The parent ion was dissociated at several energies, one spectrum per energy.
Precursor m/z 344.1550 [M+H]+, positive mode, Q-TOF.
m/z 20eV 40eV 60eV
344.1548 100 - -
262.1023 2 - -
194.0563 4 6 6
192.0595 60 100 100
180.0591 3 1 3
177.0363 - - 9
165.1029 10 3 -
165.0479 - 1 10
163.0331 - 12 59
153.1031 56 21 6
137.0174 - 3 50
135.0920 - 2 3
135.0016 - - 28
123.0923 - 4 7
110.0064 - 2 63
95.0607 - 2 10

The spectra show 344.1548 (C17H22N5OS+) as the strongest signal at low energy, with 192.0595 (C9H10N3S+) taking its place at high energy.
Q: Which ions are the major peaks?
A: 192.0595 C9H10N3S+; 163.0331 C8H7N2S+; 153.1031 C8H13N2O+; 137.0174 C6H5N2S+; 135.0016 C6H3N2S+
Q: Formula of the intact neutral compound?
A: C17H21N5OS
Q: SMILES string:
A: c12nc(CC)nc(NCC3CCOC3c3ccnn3C)c1ccs2
